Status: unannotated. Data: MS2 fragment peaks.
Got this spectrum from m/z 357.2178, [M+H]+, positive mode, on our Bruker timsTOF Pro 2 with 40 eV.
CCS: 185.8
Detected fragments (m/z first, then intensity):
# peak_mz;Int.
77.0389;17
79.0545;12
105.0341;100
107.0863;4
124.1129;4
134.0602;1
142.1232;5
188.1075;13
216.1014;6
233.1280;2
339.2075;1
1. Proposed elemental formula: C21H28N2O3
2. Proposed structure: O=C(c1ccccc1)N1CCC(C(=O)N2CCC(O)C23CCCC3)CC1
3. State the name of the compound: 1-(1-benzoylpiperidine-4-carbonyl)-1-azaspiro[4.4]nonan-4-ol
